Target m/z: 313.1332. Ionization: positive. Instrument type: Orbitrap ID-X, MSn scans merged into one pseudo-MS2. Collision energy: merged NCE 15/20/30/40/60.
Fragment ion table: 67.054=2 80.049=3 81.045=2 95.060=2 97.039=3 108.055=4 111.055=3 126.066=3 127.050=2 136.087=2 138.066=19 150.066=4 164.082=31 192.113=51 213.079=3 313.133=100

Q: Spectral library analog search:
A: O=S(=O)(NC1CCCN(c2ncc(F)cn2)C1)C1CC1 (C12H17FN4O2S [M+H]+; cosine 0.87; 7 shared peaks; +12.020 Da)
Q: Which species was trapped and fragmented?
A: [M+H]+
Q: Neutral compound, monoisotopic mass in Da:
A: 312.1256
Q: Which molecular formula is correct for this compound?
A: C13H20N4O3S
Q: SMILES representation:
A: COc1nccnc1N1CCCC(NS(=O)(=O)C2CC2)C1
